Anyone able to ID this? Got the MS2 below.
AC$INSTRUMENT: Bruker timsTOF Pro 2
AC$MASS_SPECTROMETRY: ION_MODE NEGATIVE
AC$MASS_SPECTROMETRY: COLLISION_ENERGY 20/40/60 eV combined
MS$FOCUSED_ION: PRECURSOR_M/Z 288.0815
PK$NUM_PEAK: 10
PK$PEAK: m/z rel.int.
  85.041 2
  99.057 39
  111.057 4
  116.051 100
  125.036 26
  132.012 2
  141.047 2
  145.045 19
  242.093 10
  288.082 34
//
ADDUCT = [M-H]-
NEUTRAL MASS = 289.0885
FRAGMENTS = 242.093 C13H12N3O2-; 145.045 C5H9N2OS-; 125.036 C5H5N2O2-; 116.051 C8H6N-; 111.057 C5H7N2O-; 99.057 C4H7N2O-
FORMULA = C14H15N3O2S
RDBE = 9
SMILES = CNC(=O)C1CSCN1C(=O)c1c[nH]c2ccccc12
NAME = 3-(1H-indole-3-carbonyl)-N-methyl-1,3-thiazolidine-4-carboxamide
